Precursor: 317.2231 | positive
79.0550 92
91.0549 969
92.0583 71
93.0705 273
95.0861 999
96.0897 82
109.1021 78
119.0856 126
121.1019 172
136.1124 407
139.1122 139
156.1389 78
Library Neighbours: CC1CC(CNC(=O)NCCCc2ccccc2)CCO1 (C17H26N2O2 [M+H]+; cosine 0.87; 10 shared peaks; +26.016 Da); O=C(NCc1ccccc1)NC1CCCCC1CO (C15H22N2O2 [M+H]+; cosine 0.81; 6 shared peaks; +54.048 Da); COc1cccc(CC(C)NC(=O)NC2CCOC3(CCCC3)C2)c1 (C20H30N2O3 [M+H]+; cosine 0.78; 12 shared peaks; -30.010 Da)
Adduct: [M+H]+
Neutral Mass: 316.2151
Candidate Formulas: C19H28N2O2 (+2.4 ppm), C9H26F2N8O2 (+3.6 ppm), C12H25FN8O (+7.2 ppm), C14H26F2N6 (-9.1 ppm); 12 CHNOPSFCl formulas within 10 ppm
Formula: C19H28N2O2
Fragments: 139.1122 C9H15O+; 136.1124 C9H14N+; 121.1019 C9H13+; 119.0856 C9H11+; 95.0861 C7H11+; 93.0705 C7H9+; 91.0549 C7H7+; 79.0550 C6H7+
Diagnostic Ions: 91.0549 = benzyl/tropylium
Name: 3-{8-oxaspiro[4.5]decan-1-yl}-1-(3-phenylpropyl)urea
Smiles: C(CCc1ccccc1)NC(=O)NC1CCCC12CCOCC2
Instrument: Bruker timsTOF Pro 2
Collision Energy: 40 eV
Ccs: 173.1
